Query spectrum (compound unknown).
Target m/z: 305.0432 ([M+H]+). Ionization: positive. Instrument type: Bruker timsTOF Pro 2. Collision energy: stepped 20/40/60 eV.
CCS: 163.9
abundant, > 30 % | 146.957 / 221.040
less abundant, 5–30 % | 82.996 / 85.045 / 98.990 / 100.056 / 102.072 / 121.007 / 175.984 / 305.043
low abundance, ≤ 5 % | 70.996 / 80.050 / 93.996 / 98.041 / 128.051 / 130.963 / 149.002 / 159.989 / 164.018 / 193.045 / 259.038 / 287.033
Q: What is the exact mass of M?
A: 304.0352
Q: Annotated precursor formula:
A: C11H14FN2O3S2+
Q: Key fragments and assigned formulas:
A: 221.040 C7H10FN2O3S+, 146.957 C4H3O2S2+, 100.056 C5H7FN+
Q: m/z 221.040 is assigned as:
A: C7H10FN2O3S+
Q: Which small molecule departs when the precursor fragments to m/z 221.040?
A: C4H4S
Q: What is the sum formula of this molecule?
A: C11H13FN2O3S2
Q: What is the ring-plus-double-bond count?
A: 6
Q: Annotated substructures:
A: amide; sulfonamide; thiophene
Q: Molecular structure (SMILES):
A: O=C(CNS(=O)(=O)c1cccs1)N1CCC=C(F)C1
Q: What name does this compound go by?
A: N-[2-(5-fluoro-1,2,3,6-tetrahydropyridin-1-yl)-2-oxoethyl]thiophene-2-sulfonamide
